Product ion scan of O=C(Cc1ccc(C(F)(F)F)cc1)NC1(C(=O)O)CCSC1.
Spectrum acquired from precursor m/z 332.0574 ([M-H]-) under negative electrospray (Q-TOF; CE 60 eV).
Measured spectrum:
major, over 30%: 102.0377 146.0279 159.0430 165.0152 185.0220
moderate, 5 to 30%: 137.0213 145.0096 157.0268
Ion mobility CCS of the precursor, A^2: 176.7
